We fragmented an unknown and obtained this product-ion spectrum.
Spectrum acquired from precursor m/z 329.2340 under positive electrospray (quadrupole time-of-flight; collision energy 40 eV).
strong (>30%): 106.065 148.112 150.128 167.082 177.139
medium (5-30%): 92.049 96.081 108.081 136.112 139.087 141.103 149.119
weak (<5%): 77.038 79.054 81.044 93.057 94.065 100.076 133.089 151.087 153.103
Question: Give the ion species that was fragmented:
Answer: [M+H]+
Question: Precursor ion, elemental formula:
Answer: C19H29N4O+
Question: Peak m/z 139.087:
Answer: C7H11N2O+
Question: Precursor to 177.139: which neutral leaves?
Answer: C8H12N2O
Question: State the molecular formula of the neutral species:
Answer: C19H28N4O
Question: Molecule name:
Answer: rac-{[6-(2-methylpropyl)pyridin-3-yl]methyl}({[(2R,3S)-2-(1H-pyrazol-4-yl)oxan-3-yl]methyl})amine
Question: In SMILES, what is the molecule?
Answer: CC(C)Cc1ccc(CNCC2CCCOC2c2cn[nH]c2)cn1
